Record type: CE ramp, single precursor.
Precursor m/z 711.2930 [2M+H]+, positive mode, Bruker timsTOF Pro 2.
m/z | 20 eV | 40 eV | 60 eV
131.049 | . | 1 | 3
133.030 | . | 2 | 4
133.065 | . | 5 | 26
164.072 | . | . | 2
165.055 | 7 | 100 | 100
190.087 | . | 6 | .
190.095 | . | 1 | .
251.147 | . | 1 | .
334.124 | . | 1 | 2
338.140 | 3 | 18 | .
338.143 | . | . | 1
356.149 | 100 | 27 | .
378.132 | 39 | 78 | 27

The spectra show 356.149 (C20H22NO5+) as the strongest signal at low energy, with 165.055 (C9H9O3+) taking its place at high energy.
{"formula": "C20H21NO5", "smiles": "COc1ccc(CNC(=O)CC2OCCc3ccccc32)cc1C(=O)O"}
